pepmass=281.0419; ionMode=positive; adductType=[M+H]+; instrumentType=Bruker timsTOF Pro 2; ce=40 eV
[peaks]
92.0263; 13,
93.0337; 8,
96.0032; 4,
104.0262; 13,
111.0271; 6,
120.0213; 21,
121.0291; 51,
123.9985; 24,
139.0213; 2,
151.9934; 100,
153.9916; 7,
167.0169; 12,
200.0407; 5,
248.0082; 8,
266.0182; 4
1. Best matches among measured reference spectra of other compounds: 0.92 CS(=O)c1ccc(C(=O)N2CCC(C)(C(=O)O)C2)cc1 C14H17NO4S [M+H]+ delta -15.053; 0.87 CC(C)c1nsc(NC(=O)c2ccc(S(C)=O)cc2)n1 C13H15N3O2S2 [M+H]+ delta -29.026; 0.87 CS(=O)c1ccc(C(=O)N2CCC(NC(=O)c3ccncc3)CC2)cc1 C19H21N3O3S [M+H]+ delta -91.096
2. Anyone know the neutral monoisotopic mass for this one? 280.0340
3. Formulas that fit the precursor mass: C11H12Cl2F2N2 (+0.2 ppm), C12H4N6O3 (+0.5 ppm), C12H12N2O2S2 (+2.2 ppm), C11H8N2O7 (+5.3 ppm), C6H8F4N2O6 (+9.9 ppm); 60 CHNOPSFCl formulas within 10 ppm
4. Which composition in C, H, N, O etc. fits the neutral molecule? C12H12N2O2S2
5. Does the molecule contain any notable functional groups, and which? amide, benzene ring, thiazole
6. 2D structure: Cc1cnc(NC(=O)c2ccc(S(C)=O)cc2)s1
